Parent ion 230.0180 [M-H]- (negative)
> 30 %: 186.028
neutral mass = 231.0256
candidate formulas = C8H4F3N3O2 (-1.2 ppm), C6H9N5OS2 (+1.8 ppm), C9H8F2NO2P (-3.4 ppm), C5H11ClFN3O2S (+3.6 ppm); 9 CHNOPSFCl formulas within 5 ppm
formula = C8H4F3N3O2
fragments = 186.028 C7H3F3N3-
smiles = O=C(O)c1cc2nccc(C(F)(F)F)n2n1
instrument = Orbitrap ID-X
collision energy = NCE 20
